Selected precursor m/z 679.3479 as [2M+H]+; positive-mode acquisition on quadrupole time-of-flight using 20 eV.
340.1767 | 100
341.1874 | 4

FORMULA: C18H21N5O2
